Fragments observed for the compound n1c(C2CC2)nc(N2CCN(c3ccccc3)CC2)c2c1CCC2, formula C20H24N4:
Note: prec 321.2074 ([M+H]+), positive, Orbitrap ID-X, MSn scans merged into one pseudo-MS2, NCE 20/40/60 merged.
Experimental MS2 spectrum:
DOMINANT (above 30% of base peak): 202.134 [C12H16N3+] 321.207 [C20H25N4+]
INTERMEDIATE (5-30%): 120.081 [C8H10N+] 159.092 [C10H11N2+] 161.107 [C10H13N2+] 186.115 [C12H14N2+]
MINOR (below 5%): 65.038 67.054 104.049 [C7H6N+] 106.065 [C7H8N+] 132.081 [C9H10N+] 135.092 [C8H11N2+] 173.095 [C10H11N3+] 185.107 [C12H13N2+] 186.102 [C11H12N3+]
